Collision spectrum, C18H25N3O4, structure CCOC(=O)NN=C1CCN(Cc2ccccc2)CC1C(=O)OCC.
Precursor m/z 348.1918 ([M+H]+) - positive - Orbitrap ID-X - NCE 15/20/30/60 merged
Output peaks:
mz,intensity
91.054,100
111.055,19
120.080,43
183.076,8
201.087,10
229.118,64
348.191,21
